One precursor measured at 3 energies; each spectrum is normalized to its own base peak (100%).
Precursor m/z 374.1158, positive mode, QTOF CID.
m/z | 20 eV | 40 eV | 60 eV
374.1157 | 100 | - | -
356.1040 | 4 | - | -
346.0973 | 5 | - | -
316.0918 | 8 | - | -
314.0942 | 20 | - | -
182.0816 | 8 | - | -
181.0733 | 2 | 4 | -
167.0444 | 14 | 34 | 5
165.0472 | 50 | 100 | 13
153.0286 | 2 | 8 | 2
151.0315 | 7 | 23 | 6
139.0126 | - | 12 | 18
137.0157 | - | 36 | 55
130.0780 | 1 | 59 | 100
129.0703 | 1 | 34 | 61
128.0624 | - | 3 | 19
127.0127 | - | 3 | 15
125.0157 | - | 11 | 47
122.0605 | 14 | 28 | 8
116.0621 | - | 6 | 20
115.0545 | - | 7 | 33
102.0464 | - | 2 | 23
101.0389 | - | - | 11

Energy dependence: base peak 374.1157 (C20H21ClNO4+) at low CE -> 130.0780 (C10H10+) at high CE.
ADDUCT: [M+H]+
FORMULA: C20H20ClNO4
SMILES: c1c(NC(=O)C2(c3cccc(Cl)c3)CCC2)cccc1OCC(=O)OC
